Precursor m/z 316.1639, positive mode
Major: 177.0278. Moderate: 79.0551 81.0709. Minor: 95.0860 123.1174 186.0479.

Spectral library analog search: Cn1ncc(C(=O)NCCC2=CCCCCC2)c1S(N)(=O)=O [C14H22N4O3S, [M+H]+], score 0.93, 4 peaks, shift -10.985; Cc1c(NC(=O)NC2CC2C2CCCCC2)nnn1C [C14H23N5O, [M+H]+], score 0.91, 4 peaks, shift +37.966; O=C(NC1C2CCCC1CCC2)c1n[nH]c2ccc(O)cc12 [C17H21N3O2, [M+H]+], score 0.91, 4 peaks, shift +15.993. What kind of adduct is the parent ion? [M+H]+. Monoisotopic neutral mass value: 315.1558. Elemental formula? C15H20F3N3O. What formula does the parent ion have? C15H21F3N3O+. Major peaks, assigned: 177.0278 C6H4F3N2O+, 81.0709 C6H9+. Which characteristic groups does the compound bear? amide; pyrazole; trifluoromethyl. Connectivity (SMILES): CC(C)C1N(C(=O)c2cc(C(F)(F)F)nn2C)CC12CCC2. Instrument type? Bruker timsTOF Pro 2. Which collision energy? 40 eV. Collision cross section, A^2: 173.8.
